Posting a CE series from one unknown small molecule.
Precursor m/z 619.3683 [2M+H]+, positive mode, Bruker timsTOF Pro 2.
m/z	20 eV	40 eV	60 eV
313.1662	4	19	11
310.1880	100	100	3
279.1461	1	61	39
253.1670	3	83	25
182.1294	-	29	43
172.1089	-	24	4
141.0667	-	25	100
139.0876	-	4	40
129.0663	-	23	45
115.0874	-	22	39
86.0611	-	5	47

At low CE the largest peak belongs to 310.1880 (C14H24N5O3+); by high CE, 141.0667 (C6H9N2O2+) is largest.
fragments	310.1880 C14H24N5O3+, 279.1461 C13H19N4O3+, 253.1670 C12H21N4O2+, 182.1294 C9H16N3O+, 172.1089 C7H14N3O2+, 141.0667 C6H9N2O2+, 139.0876 C7H11N2O+, 129.0663 C5H9N2O2+
formula	C14H23N5O3
smiles	CNC(=O)NCCC(=O)N1CCOCC1c1c(C)n[nH]c1C
name	1-{3-[3-(3,5-dimethyl-1H-pyrazol-4-yl)morpholin-4-yl]-3-oxopropyl}-3-methylurea
